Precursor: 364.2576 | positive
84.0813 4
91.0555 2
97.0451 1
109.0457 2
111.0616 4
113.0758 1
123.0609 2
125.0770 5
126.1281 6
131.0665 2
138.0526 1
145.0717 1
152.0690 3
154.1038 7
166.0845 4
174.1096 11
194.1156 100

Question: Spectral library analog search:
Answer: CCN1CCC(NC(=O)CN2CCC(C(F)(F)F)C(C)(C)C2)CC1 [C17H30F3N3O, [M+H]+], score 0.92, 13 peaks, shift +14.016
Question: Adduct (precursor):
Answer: [M+H]+
Question: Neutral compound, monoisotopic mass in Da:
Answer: 363.2497
Question: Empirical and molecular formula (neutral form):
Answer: C18H32F3N3O
Question: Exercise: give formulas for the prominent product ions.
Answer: 194.1156 C9H15F3N+, 174.1096 C9H14F2N+, 166.0845 C7H11F3N+, 126.1281 C8H16N+, 84.0813 C5H10N+
Question: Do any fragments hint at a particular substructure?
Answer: 84.0813 = tetrahydropyridinium (piperidine type)
Question: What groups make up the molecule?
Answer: amide, tertiary amine, piperidine, trifluoromethyl
Question: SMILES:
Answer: CC(C)N1CCC(NC(=O)CN2CCC(C(F)(F)F)C(C)(C)C2)CC1
Question: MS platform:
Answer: Bruker timsTOF Pro 2
Question: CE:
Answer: 60 eV
Question: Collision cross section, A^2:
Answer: 186.7
